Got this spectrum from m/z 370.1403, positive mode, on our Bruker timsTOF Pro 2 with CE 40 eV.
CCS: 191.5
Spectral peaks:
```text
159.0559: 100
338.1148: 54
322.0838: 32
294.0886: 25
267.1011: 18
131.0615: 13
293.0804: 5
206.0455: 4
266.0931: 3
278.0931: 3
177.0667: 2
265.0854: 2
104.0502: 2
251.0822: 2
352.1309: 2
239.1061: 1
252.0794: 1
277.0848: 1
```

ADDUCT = [M+H]+
CANDIDATE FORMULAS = C19H19N3O5 (+1.5 ppm), C8H23F3N7O2PS (+1.8 ppm), C14H20ClN7O3 (+3.8 ppm), C12H21F6N3OS (+5.6 ppm); 94 CHNOPSFCl formulas within 10 ppm
FORMULA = C19H19N3O5
NEUTRAL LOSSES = CH4O (methanol) to 338.1148
GROUPS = ester, amide, methoxy, benzene ring, pyridine, imidazole
SMILES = COC(=O)c1cc(OC)c(OC)cc1NC(=O)c1cn2c(C)cccc2n1
